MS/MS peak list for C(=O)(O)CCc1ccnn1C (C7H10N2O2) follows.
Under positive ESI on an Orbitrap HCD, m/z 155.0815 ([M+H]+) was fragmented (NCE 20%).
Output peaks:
ProductMz|rel. int.
95.0601|61.5
109.0759|3.3
137.0708|3.2
155.0813|100.0
